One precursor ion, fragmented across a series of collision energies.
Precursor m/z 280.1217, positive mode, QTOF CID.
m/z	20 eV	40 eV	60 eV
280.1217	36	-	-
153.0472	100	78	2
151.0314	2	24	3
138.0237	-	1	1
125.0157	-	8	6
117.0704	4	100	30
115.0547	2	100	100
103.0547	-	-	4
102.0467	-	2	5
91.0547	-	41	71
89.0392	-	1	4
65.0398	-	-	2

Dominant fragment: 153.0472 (C9H10Cl+) at low energy, 115.0547 (C9H7+) at high energy.
ADDUCT: [M+H]+
FRAGMENTS: 153.0472 C9H10Cl+; 151.0314 C9H8Cl+; 117.0704 C9H9+; 115.0547 C9H7+; 91.0547 C7H7+
FORMULA: C14H18ClN3O
SMILES: CCc1cccc(Cl)c1CNc1nnc(C(C)C)o1
NAME: N-[(2-chloro-6-ethylphenyl)methyl]-5-(propan-2-yl)-1,3,4-oxadiazol-2-amine
